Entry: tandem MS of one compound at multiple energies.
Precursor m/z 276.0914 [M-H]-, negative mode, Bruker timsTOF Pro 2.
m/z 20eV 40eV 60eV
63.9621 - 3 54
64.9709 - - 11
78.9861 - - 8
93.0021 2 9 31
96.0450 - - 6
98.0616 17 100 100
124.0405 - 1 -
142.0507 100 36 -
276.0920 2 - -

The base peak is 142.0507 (C6H8NO3-) when the collision energy is low and 98.0616 (C5H8NO-) when it is high.
Interpreted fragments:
142.0507 C6H8NO3-, 98.0616 C5H8NO-, 93.0021 C2H5O2S-, 64.9709 HO2S-, 63.9621 O2S-
What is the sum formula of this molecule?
C11H19NO5S
Putative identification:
2-{[1-(ethanesulfonyl)propan-2-yl](methyl)carbamoyl}cyclopropane-1-carboxylic acid
Which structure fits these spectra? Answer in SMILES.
CCS(=O)(=O)CC(C)N(C)C(=O)C1CC1C(=O)O
